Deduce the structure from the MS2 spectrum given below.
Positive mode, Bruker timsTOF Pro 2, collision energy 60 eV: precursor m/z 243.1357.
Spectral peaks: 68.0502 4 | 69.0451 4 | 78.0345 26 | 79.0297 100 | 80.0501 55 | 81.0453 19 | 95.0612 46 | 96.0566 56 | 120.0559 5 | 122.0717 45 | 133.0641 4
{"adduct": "[M+H]+", "formula": "C12H14N6", "smiles": "c1cnc(N2CCN(c3ccnnc3)CC2)nc1"}
